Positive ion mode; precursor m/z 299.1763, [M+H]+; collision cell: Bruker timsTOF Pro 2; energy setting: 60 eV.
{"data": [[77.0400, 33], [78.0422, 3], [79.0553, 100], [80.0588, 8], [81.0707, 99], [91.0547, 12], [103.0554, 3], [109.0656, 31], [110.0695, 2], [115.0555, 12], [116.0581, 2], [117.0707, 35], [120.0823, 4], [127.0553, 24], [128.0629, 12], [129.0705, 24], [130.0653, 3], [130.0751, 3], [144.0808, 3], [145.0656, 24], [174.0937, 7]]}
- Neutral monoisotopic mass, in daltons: 298.1681
- Give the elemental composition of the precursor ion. C18H23N2O2+
- List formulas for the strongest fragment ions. 145.0656 C10H9O+, 129.0705 C10H9+, 127.0553 C10H7+, 117.0707 C9H9+, 109.0656 C7H9O+, 81.0707 C6H9+, 79.0553 C6H7+, 77.0400 C6H5+
- Formula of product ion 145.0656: C10H9O+
- The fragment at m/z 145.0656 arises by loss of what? C8H14N2O
- Substructure-indicative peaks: 91.0547 = benzyl/tropylium; 77.0400 = phenyl
- Identify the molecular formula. C18H22N2O2
- Double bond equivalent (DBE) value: 9
- Which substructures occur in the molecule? amide, benzene ring, pyrrolidine
- Suggested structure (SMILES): NC(=O)C1CN(C(=O)C2C3CCCC32)CC1c1ccccc1
- Title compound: rac-(3R,4S)-1-{bicyclo[3.1.0]hexane-6-carbonyl}-4-phenylpyrrolidine-3-carboxamide
